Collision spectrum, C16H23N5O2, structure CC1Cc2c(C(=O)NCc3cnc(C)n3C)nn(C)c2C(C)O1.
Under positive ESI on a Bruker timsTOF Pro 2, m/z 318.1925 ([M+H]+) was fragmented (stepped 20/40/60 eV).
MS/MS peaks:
95.060 27
97.076 222
109.076 999
124.088 32
149.071 152
152.082 104
193.097 101
318.193 924
